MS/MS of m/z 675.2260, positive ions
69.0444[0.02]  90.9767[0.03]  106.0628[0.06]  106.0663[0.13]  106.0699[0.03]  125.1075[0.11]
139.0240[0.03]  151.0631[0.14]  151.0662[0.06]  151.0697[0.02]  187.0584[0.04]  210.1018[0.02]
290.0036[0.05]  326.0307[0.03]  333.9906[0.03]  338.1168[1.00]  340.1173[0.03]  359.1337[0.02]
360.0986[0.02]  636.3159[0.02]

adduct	[2M+H]+
formula	C15H19N3O4S
fragments	338.1168 C15H20N3O4S+; 125.1075 C7H13N2+; 106.0663 C7H8N+
smiles	C(C(C)C)n1cnc(S(=O)(=O)Nc2ccc(CC(=O)O)cc2)c1
instrument	Bruker timsTOF Pro 2
collision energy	20/40/60 eV combined
ccs	247.9
